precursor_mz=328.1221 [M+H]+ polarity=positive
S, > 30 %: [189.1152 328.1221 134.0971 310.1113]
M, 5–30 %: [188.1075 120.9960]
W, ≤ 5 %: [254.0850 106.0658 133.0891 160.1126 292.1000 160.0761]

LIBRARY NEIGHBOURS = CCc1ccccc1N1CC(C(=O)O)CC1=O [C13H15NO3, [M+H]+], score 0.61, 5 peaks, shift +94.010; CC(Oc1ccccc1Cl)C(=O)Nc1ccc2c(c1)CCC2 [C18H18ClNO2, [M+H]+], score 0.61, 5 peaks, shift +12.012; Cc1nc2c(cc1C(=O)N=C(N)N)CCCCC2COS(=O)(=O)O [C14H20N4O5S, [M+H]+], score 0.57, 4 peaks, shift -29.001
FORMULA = C15H21NO5S
NAME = 2-(2,3-dihydroxypropanesulfonyl)-1-(1,2,3,4-tetrahydroquinolin-1-yl)propan-1-one
SMILES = CC(C(=O)N1CCCc2ccccc21)S(=O)(=O)CC(O)CO
INSTRUMENT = Bruker timsTOF Pro 2
COLLISION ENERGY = 20 eV
CCS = 169.5
